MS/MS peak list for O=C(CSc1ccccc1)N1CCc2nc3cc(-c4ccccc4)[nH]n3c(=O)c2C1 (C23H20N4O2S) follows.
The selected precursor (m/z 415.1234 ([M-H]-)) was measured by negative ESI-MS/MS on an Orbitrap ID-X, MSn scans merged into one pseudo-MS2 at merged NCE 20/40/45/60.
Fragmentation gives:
236.082 100 C14H10N3O-
265.109 21 C15H13N4O-
415.123 20 C23H19N4O2S-
238.098 17 C14H12N3O-
263.094 16 C15H11N4O-
182.072 16 C11H8N3-
207.069 10
208.088 8 C13H10N3-
